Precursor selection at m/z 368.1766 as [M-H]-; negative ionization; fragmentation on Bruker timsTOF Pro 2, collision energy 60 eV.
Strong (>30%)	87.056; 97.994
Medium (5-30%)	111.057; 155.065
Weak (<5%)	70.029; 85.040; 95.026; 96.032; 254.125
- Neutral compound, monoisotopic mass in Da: 369.1835
- Any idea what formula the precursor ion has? C16H26N5O3S-
- What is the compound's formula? C16H27N5O3S
- Structural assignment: CN(CC(N)=O)CC1CN(C(=O)Nc2ncc(C(C)(C)C)s2)CCO1
